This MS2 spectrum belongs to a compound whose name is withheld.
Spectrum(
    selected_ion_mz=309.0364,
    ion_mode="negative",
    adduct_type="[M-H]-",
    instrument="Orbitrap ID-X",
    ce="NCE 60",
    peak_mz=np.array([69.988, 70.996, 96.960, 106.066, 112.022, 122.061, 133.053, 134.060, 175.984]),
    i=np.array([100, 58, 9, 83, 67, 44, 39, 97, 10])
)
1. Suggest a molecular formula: C13H14N2O3S2
2. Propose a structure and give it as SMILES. Cc1nc(C)c(S(=O)(=O)Nc2ccc3c(c2)COC3)s1
